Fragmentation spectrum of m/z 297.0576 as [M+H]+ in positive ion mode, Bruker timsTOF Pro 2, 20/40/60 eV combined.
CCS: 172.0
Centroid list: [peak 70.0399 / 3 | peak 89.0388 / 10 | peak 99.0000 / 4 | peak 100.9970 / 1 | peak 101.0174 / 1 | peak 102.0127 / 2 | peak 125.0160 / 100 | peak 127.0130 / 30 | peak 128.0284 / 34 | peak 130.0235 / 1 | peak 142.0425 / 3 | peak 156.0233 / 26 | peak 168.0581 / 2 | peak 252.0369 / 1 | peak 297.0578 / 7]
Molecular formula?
C12H13ClN4OS
Proposed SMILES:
CC(Sc1nnc[nH]1)C(=O)NCc1ccc(Cl)cc1
What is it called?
N-[(4-chlorophenyl)methyl]-2-(4H-1,2,4-triazol-3-ylsulfanyl)propanamide
